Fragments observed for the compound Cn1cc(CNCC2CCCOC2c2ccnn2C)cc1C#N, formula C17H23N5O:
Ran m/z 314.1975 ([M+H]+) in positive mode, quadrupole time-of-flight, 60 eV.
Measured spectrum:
65.0390 5 C5H5+
78.0336 7 C5H4N+
92.0498 18 C6H6N+
93.0453 3 C5H5N2+
103.0298 7 C6H3N2+
118.0528 7 C7H6N2+
119.0608 100 C7H7N2+
